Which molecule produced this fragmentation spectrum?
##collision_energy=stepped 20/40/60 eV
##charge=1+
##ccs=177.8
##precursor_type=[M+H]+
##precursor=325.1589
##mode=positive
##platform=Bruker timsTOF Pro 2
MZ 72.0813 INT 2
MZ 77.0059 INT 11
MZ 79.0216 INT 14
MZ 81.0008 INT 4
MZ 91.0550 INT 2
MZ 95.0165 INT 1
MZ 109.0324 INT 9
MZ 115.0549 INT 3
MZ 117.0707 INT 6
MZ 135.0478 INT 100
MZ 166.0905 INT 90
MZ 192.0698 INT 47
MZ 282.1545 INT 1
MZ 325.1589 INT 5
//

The [M+H]+ assignment implies a neutral mass of 325.1589 - 1.0073 = 324.1516 Da.
39 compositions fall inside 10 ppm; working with C16H24N2O3S (+2.7 ppm; RDBE 6).
Explained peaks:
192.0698 C7H14NO3S+, loss of C9H11N
166.0905 C6H16NO2S+, loss of C10H9NO
135.0478 C5H11O2S+, loss of C11H14N2O
117.0707 C9H9+, loss of C7H16N2O3S
115.0549 C9H7+, loss of C7H18N2O3S
109.0324 C3H9O2S+, loss of C13H16N2O
81.0008 CH5O2S+, loss of C15H20N2O
79.0216 C2H7OS+, loss of C14H18N2O2
77.0059 C2H5OS+, loss of C14H20N2O2
Pieces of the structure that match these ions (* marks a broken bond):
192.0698 *C(=O)N(C)C(C)CS(=O)(=O)CC
166.0905 *N(C)C(C)CS(=O)(=O)CC
135.0478 *C(C)CS(=O)(=O)CC
117.0707 *C1CC1c1ccccc1
Record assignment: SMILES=CCS(=O)(=O)CC(C)N(C)C(=O)NC1CC1c1ccccc1; formula=C16H24N2O3S
